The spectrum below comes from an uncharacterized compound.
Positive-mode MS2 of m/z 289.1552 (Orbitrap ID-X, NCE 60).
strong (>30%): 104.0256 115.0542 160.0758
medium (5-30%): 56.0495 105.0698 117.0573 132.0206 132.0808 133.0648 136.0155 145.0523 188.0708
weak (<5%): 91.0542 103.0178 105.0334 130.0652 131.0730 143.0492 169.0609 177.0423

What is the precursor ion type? [M+H]+. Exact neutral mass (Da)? 288.1474. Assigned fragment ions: 188.0708 C11H10NO2+, 160.0758 C10H10NO+, 145.0523 C9H7NO+, 132.0808 C9H10N+, 132.0206 C8H4O2+, 117.0573 C8H7N+, 104.0256 C7H4O+, 56.0495 C3H6N+. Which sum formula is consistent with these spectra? C16H20N2O3. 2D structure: COC1CCN(C(=O)c2ccc(C(=O)NC3CC3)cc2)C1.
